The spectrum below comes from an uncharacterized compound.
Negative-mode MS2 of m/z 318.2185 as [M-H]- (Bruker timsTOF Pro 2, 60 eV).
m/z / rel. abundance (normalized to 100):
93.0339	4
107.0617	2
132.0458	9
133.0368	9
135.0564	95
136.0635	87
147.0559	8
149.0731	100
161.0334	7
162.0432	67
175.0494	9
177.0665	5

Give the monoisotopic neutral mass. 319.2260
Which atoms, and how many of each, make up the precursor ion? C18H28N3O2-
Dominant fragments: 175.0494 C9H7N2O2-; 162.0432 C8H6N2O2-; 149.0731 C8H9N2O-; 136.0635 C7H8N2O-; 135.0564 C7H7N2O-
Suggest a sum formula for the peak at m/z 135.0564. C7H7N2O-
Which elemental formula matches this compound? C18H29N3O2
Inferred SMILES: CCCC1CCCN(C(=O)CCc2c(C)nc(C)[nH]c2=O)CC1
